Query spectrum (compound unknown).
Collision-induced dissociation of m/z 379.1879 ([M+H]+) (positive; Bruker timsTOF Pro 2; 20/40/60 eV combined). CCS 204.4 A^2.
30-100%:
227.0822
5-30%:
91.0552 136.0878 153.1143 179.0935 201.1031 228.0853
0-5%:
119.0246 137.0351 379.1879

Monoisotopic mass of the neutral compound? 378.1804
Which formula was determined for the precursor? C20H23N6O2+
Annotate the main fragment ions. 227.0822 C13H11N2O2+, 153.1143 C7H13N4+, 136.0878 C7H10N3+
What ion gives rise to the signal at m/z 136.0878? C7H10N3+
Lost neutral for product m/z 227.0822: C7H12N4
Which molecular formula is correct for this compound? C20H22N6O2
Rings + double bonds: 13
Which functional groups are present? urea; benzene ring; pyridine; piperidine
Structure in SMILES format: N1(C(=O)Nc2ccc(Oc3ccc(C)cc3)nc2)CCC(c2nnc[nH]2)CC1
